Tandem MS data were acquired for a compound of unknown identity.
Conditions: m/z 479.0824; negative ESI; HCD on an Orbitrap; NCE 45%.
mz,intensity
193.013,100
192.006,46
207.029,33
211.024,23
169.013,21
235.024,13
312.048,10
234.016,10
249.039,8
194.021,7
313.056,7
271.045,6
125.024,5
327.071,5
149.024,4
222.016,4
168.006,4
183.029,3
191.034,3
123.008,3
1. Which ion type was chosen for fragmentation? [M-H]-
2. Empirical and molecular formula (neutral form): C21H20O13
3. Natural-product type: Shikimates and Phenylpropanoids > Coumarins
4. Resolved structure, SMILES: COc1c(O)cc2c(c1O)C1OC(COC(=O)c3cc(O)c(O)c(O)c3)C(O)C(O)C1OC2=O
5. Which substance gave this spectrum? 11-o-Galloylbergenin
